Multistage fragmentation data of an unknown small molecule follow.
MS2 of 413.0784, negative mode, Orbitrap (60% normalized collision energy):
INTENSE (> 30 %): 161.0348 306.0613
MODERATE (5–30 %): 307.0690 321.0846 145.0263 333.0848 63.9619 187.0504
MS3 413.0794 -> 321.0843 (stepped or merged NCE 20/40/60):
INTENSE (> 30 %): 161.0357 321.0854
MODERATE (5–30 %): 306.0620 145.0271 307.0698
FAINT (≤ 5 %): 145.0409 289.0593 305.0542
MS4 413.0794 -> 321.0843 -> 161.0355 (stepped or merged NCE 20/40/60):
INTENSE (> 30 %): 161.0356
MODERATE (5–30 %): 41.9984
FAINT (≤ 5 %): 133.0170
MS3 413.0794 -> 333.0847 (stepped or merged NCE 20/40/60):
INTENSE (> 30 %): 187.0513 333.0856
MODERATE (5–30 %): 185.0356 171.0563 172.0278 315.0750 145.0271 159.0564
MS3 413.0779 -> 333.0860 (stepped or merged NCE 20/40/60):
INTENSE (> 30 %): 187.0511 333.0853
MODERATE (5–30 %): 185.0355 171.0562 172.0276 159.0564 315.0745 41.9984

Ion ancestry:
C18H16F3N2O4S- -(C2H4O2S)-> C16H12F3N2O2- -(C8H7F3)-> C8H5N2O2-
C18H16F3N2O4S- -(CH4O2S)-> C17H12F3N2O2-
C18H16F3N2O4S- -(CH4O2S)-> C17H12F3N2O2-
Ionized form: [M-H]-. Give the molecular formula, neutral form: C18H17F3N2O4S. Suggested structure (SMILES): COc1ccc(N2CCCS2(=O)=O)cc1NC(=O)c1cccc(C(F)(F)F)c1.
